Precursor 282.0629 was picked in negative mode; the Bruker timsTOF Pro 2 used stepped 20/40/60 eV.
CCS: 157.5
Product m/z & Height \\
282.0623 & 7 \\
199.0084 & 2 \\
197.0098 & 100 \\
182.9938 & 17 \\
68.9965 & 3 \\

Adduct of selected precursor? [M-H]-. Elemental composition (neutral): C10H13ClF3N3O. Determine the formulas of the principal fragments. 197.0098 C6H5ClF3N2-, 182.9938 C5H3ClF3N2-. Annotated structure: CCCNC(=O)Cn1nc(C(F)(F)F)c(Cl)c1C.
